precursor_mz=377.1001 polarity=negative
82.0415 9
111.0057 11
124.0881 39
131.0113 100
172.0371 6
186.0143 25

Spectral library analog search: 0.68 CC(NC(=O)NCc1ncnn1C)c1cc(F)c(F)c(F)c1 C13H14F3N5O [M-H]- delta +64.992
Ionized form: [M+Cl]-
Which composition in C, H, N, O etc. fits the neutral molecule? C15H17F3N4O2
Major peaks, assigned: 131.0113 C6H2F3-; 124.0881 C6H10N3-; 111.0057 C6HF2-
Suggested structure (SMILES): CC(C)n1nccc1NC(=O)NC(CO)c1cc(F)c(F)c(F)c1
Compound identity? 1-[2-hydroxy-1-(3,4,5-trifluorophenyl)ethyl]-3-[1-(propan-2-yl)-1H-pyrazol-5-yl]urea
Instrument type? Bruker timsTOF Pro 2
CE: 40 eV
Collision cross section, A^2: 276.4
